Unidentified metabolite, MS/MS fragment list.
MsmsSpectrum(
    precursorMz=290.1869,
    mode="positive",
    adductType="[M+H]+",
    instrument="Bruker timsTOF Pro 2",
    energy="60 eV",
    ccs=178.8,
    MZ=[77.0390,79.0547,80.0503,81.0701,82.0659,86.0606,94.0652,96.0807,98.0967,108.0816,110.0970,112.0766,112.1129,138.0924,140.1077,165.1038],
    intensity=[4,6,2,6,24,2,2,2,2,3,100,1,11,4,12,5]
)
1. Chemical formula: C16H23N3O2
2. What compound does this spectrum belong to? 5-{[1,1'-bi(cyclopropane)]-2-yl}-3-[(3R)-octahydropyrido[2,1-c][1,4]oxazin-3-yl]-1,2,4-oxadiazole
3. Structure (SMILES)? C1CCN2CC(c3noc(C4CC4C4CC4)n3)OCC2C1
